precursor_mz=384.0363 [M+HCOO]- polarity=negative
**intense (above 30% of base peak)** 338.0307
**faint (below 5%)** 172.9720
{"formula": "C14H15BrFN3O", "fragments": "338.0307 C14H14BrFN3O-, 172.9720 C5H6BrN2-", "smiles": "Cc1nn(CCC(=O)Nc2ccc(F)cc2)c(C)c1Br", "instrument": "Orbitrap ID-X", "collision_energy": "15% (normalized)"}
